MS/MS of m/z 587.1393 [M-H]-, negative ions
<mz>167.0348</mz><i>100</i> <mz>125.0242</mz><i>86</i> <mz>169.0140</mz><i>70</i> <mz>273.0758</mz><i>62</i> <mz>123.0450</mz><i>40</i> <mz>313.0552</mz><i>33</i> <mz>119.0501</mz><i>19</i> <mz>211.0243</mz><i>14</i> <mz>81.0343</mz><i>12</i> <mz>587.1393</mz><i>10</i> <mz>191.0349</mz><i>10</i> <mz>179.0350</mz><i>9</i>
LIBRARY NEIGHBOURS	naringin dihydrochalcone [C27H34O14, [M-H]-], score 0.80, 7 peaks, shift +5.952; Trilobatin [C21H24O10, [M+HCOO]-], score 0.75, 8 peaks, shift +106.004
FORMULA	C28H28O14
CLASS	Flavonoids / Flavonoid glycosides
SMILES	O=C(OCC1OC(Oc2cc(O)c(C(=O)CCc3ccc(O)cc3)c(O)c2)C(O)C(O)C1O)c1cc(O)c(O)c(O)c1
INSTRUMENT	Orbitrap ID-X
COLLISION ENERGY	merged NCE 20/45/60
